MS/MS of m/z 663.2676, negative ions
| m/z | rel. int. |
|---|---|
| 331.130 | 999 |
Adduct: [2M-H]-
Formula: C17H20N2O5
Instrument: Bruker timsTOF Pro 2
Collision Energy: 20 eV
Ccs: 243.4
